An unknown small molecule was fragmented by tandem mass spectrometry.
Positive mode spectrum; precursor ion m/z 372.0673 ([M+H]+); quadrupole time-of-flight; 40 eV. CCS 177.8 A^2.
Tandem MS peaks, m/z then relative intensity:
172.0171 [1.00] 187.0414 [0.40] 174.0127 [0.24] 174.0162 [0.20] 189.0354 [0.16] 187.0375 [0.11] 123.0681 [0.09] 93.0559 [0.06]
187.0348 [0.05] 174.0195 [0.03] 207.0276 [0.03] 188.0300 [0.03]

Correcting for [M+H]+, the parent compound comes out at 372.0673 - 1.0073 = 371.0600 Da.
Mass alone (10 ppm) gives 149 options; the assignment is C16H18ClNO5S, error +1.6 ppm, RDBE 8.
Assign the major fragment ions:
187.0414 C8H11O3S+, loss of C8H8ClNO2
172.0171 C7H7ClNO2+, loss of C9H12O3S
123.0681 C7H9NO+, loss of C9H10ClO4S
Structural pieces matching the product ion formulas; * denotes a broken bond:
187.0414 *S(=O)(=O)c1cc(C)ccc1OC
The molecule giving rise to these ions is COc1cc(NS(=O)(=O)c2cc(C)ccc2OC)c(OC)cc1Cl (C16H18ClNO5S).
